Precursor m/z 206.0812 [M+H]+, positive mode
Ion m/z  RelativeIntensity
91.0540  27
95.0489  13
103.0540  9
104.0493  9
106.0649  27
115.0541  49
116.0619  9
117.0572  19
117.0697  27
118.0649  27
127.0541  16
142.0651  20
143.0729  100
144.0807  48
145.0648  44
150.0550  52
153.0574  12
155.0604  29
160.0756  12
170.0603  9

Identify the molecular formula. C11H11NO3
Annotate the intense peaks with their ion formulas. 150.0550 C8H8NO2+; 145.0648 C10H9O+; 144.0807 C10H10N+; 143.0729 C10H9N+; 117.0697 C9H9+; 115.0541 C9H7+; 106.0649 C7H8N+; 91.0540 C7H7+
Substructure-indicative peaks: 91.0540 = benzyl/tropylium
Structural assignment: O=C1CCCc2cc(C(=O)O)ccc2N1
Which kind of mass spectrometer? Orbitrap ID-X
CE: NCE 60%
